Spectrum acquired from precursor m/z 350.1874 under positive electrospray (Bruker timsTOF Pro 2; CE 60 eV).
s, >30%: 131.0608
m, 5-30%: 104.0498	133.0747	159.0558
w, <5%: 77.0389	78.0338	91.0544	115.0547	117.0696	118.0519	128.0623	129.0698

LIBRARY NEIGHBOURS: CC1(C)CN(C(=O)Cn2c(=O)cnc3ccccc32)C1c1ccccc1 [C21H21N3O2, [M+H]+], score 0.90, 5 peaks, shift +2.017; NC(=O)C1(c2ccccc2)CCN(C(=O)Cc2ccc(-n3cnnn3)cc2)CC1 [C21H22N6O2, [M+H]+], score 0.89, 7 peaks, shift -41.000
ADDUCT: [M+H]+
NEUTRAL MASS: 349.1790
CANDIDATE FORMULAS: C21H23N3O2 (+3.1 ppm), C16H21F2N7 (-7.2 ppm), C15H28ClN3O4 (+9.4 ppm); 38 CHNOPSFCl formulas within 10 ppm
FORMULA: C21H23N3O2
PRECURSOR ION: C21H24N3O2+
FRAGMENTS: 159.0558 C9H7N2O+; 133.0747 C8H9N2+; 131.0608 C8H7N2+; 91.0544 C7H7+
DIAGNOSTIC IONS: 91.0544 = benzyl/tropylium
SMILES: O=C(Cc1c[nH]c2ncccc12)N1CCC(c2ccccc2)C(CO)C1
